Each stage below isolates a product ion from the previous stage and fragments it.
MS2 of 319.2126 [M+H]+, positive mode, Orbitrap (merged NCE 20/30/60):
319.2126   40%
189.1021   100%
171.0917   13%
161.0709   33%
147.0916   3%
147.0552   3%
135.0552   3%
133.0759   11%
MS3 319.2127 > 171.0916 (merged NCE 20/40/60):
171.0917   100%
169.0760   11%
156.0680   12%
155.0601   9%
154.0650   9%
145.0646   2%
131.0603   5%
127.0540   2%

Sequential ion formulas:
C17H27N4O2+ -(C6H16N2O2)-> C11H11N2+
Candidate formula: C17H26N4O2. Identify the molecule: 2-(4-{[2-(1-piperidinyl)-3-pyridinyl]carbonyl}-1-piperazinyl)ethanol. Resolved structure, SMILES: O=C(c1cccnc1N1CCCCC1)N1CCN(CCO)CC1.
